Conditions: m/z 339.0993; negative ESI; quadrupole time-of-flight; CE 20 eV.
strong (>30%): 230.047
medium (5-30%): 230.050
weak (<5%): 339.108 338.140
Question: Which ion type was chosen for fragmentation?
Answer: [M-H]-
Question: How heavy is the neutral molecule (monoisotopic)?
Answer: 340.1057
Question: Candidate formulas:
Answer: C16H18F2N2O2S (+2.6 ppm), C11H14ClFN10 (-2.9 ppm), C10H21Cl2F3N4O (+6.2 ppm), C16H15F3N2O3 (+9.1 ppm); 87 CHNOPSFCl formulas within 10 ppm
Question: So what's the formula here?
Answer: C16H18F2N2O2S
Question: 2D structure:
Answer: Cc1noc(C)c1CSCC(=O)NC(C)c1ccc(F)c(F)c1
